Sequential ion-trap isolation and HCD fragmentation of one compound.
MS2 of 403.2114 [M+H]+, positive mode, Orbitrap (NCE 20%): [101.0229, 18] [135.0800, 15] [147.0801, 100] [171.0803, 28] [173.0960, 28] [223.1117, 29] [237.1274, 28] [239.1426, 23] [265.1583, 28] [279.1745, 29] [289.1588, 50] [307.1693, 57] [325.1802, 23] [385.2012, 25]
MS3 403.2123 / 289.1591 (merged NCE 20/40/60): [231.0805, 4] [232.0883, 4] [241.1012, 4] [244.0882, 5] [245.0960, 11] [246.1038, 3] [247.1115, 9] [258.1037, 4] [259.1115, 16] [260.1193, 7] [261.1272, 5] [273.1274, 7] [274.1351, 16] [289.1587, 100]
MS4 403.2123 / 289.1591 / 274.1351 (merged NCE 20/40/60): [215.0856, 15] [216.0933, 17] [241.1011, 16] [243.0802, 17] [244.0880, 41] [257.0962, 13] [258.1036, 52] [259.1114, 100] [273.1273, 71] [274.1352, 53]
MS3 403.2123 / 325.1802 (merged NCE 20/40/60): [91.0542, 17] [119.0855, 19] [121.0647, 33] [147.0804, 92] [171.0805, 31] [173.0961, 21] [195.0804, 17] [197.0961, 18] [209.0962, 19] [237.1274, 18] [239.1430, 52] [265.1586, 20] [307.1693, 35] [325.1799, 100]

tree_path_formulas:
C23H31O6+, minus C2H10O5 gives C21H21O+, minus CH3 gives C20H18O+
C23H31O6+, minus C2H6O3 gives C21H25O3+
Which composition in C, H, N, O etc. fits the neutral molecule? C23H30O6
Can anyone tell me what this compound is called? prednisolone acetate
Deduced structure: CC(=O)OCC(=O)C1(O)CCC2C3CCC4=CC(=O)C=CC4(C)C3C(O)CC21C
Which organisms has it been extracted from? Rehmannia glutinosa
